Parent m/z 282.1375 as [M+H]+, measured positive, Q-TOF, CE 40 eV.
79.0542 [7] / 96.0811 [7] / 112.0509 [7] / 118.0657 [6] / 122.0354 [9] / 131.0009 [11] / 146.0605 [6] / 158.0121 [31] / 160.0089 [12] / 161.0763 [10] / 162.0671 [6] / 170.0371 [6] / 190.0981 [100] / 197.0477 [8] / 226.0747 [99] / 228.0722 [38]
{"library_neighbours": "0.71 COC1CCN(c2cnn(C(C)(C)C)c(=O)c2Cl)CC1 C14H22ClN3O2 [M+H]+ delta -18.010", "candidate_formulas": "C14H20ClN3O (+2.6 ppm), C13H25Cl2NO (-3.9 ppm), C12H24FNOS2 (+6.7 ppm), C11H24ClN3OS (-9.4 ppm); 21 CHNOPSFCl formulas within 10 ppm", "formula": "C14H20ClN3O", "fragments": "226.0747 C10H13ClN3O+, 190.0981 C10H12N3O+, 158.0121 C5H5ClN3O+, 131.0009 C4H4ClN2O+, 122.0354 C5H4N3O+", "neutral_losses": "C4H8 (butene) to 226.0747", "smiles": "C=C1CCN(c2cnn(C(C)(C)C)c(=O)c2Cl)CC1"}
